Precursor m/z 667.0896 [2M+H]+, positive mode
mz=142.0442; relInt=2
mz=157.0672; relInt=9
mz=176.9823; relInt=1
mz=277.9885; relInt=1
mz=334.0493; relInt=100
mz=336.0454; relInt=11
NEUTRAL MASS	333.0417
FORMULA	C12H13F2N3O2S2
SMILES	CC(C)(C)c1nnc(NS(=O)(=O)c2c(F)cccc2F)s1
INSTRUMENT	Bruker timsTOF Pro 2
COLLISION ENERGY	20/40/60 eV combined
CCS	241.1
